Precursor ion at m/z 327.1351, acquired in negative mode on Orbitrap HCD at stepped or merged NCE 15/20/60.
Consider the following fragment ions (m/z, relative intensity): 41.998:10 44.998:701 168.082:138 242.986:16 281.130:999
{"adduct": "[M+HCOO]-", "formula": "C17H18N2O2", "smiles": "Cc1cccc(-c2cncc(C(=O)NC3CCOC3)c2)c1", "name": "5-(3-methylphenyl)-N-(oxolan-3-yl)pyridine-3-carboxamide"}
